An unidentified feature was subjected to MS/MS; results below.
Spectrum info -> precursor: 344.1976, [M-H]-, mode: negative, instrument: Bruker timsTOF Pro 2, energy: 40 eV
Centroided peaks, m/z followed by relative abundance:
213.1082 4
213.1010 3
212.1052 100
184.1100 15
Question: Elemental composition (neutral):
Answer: C19H27N3O3
Question: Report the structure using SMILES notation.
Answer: C(=O)(NCC(=O)NCCN1CCOCC1)C1(c2ccccc2)CCC1
